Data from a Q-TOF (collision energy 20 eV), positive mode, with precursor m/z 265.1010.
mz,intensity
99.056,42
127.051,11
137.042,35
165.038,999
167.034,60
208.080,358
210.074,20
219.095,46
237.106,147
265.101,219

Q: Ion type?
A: [M+H]+
Q: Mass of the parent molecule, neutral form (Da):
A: 264.0932
Q: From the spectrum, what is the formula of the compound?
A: C13H16N2O2S
Q: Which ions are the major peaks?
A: 237.106 C12H17N2OS+, 208.080 C11H14NOS+, 165.038 C9H9OS+
Q: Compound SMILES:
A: CSc1ccc(C)c(C(=O)N2CCNC(=O)C2)c1
